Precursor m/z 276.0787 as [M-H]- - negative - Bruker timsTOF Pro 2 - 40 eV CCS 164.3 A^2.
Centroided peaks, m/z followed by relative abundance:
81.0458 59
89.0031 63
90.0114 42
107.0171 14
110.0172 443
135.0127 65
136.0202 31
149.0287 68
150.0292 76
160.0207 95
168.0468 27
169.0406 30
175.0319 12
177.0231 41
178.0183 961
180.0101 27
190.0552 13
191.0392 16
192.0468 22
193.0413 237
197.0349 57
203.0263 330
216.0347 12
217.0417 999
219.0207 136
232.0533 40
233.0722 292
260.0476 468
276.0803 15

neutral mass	277.0863
precursor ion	C13H11FN3O3-
formula	C13H12FN3O3
name	4-fluoro-3-methoxy-N-(6-methyl-2-oxo-1,2-dihydropyrimidin-4-yl)benzamide
smiles	COc1cc(C(=O)Nc2cc(C)[nH]c(=O)n2)ccc1F
